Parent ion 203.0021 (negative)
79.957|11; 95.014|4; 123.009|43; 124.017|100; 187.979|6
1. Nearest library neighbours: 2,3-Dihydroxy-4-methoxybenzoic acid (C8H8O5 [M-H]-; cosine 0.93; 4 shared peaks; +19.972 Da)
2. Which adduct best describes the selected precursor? [M-H]-
3. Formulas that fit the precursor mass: C5H2F2N4O3 (-0.6 ppm), C7H8O5S (+0.6 ppm), C10H5ClN2O (+1.6 ppm), C9H5N2O2P (+2.5 ppm); 7 CHNOPSFCl formulas within 5 ppm
4. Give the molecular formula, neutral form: C7H8O5S
5. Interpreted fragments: 187.979 C6H4O5S-, 79.957 O3S-
6. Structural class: Benzenoids > Phenols > Methoxyphenols
7. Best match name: 4-hydroxy-3-methoxybenzenesulfonic acid
8. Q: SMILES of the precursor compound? S(=O)(=O)(O)c1ccc(O)c(OC)c1
9. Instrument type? Orbitrap ID-X
10. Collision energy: NCE 60%
